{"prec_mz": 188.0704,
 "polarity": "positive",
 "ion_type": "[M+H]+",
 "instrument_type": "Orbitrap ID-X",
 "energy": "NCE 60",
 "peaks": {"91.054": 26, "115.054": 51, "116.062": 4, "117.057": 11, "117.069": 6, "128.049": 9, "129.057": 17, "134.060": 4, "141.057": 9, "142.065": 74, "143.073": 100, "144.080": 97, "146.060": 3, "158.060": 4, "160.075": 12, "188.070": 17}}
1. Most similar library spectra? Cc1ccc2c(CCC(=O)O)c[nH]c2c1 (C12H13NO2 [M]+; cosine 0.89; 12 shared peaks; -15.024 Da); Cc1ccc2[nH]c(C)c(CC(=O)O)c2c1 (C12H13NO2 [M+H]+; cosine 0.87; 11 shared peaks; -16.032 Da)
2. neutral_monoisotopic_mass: 187.0633
3. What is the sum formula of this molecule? C11H9NO2
4. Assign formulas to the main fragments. 144.080 C10H10N+; 143.073 C10H9N+; 142.065 C10H8N+
5. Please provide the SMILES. Cc1ccc(C(=O)O)c2cccnc12
